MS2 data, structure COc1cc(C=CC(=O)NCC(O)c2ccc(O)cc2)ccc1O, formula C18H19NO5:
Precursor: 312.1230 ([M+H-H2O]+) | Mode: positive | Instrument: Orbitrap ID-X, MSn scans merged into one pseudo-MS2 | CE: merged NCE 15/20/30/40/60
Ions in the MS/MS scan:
<63.023, 38> C5H3+;
<78.046, 23> C6H6+;
<89.039, 100> C7H5+;
<91.054, 3> C7H7+;
<105.034, 5> C7H5O+;
<106.041, 5> C7H6O+;
<117.033, 68> C8H5O+;
<134.036, 11> C8H6O2+;
<145.028, 100> C9H5O2+;
<149.060, 14> C9H9O2+;
<177.055, 84> C10H9O3+;
<312.124, 8> C18H18NO4+
